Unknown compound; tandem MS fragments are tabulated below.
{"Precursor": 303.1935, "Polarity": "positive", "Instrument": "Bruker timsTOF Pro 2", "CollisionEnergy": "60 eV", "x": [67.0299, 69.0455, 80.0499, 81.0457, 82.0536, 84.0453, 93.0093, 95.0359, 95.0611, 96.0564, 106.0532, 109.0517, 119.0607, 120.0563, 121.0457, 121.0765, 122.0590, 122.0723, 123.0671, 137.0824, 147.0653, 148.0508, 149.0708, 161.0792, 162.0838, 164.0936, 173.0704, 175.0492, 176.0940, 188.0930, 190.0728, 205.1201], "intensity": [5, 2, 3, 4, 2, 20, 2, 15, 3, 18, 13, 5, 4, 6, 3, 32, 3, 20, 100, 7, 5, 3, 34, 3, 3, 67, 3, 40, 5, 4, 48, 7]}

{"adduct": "[M+H]+", "formula": "C15H22N6O", "smiles": "CCc1cc(NC2CC(=O)N(C(C)(C)C)C2)n2ncnc2n1"}
